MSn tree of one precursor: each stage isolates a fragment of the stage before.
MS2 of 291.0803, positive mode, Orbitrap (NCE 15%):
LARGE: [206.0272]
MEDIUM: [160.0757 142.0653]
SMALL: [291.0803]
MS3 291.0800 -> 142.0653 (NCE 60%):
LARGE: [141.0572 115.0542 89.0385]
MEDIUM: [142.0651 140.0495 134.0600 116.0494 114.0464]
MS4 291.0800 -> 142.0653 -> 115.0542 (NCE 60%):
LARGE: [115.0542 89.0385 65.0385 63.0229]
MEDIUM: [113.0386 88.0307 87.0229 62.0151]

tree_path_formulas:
C14H15N2O3S+ -(C4H7NO3S)-> C10H8N+ -(CHN)-> C9H7+
Q: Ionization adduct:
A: [M+H]+
Q: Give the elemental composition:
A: C14H14N2O3S
Q: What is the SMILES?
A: O=C(NS(=O)(=O)Cc1cccc2cccnc12)C1CC1
